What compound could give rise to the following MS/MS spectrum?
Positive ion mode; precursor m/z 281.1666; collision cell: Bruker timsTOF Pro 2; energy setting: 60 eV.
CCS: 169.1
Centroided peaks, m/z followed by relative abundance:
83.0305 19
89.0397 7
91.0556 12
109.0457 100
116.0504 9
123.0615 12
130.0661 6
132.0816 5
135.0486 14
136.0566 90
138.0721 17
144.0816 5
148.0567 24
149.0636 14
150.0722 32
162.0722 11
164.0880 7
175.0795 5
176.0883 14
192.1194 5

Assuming [M+H]+, what neutral mass results? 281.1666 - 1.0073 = 280.1593 Da.
The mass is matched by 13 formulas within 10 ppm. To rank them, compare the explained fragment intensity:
C15H21FN2O2 +2.2 ppm, 89%
C8H18F2N8O +7.7 ppm, 34%
C10H24N4O3S +8.6 ppm, 9%
C12H22F2N2O3 -1.9 ppm, 8%
The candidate C15H21FN2O2 wins on explained fragment intensity; error +2.2 ppm, RDBE 6.
Explaining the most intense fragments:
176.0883 C11H11FN+, loss of C4H11NO2
150.0722 C9H9FN+, loss of C6H13NO2
149.0636 C9H8FN+, loss of C6H14NO2
148.0567 C9H7FN+, loss of C6H15NO2
138.0721 C8H9FN+, loss of C7H13NO2
136.0566 C8H7FN+, loss of C7H15NO2
135.0486 C8H6FN+, loss of C7H16NO2
123.0615 C8H8F+, loss of C7H14N2O2
109.0457 C7H6F+, loss of C8H16N2O2; fluorobenzyl
Fragment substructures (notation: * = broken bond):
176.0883 *c1ccc(F)c(N2CCCC(*)C2)c1
109.0457 *c1cc(C)ccc1F
Match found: C15H21FN2O2 / COCC(=O)NC1CCCN(c2cc(C)ccc2F)C1
